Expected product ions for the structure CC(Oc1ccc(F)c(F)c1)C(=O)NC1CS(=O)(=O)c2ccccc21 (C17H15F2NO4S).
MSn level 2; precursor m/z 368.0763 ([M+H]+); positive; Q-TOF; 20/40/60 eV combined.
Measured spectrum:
high (over 30%) at m/z 167.016 [C8H7O2S+],157.046 [C8H7F2O+],103.055 [C8H7+].
mid (5 to 30%) at m/z 368.080 [C17H16F2NO4S+],210.058 [C10H12NO2S+],202.068,184.043 [C8H10NO2S+],129.051 [C7H7F2+],127.036 [C7H5F2+],113.020 [C6H3F2+],111.026 [C6H7S+],109.045 [C7H6F+],77.039 [C6H5+].
low (up to 5%) at m/z 141.026,139.021 [C7H7OS+],137.040 [C8H6FO+],114.028 [C6H4F2+],91.054 [C7H7+],83.029 [C5H4F+].
Collision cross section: 177.9
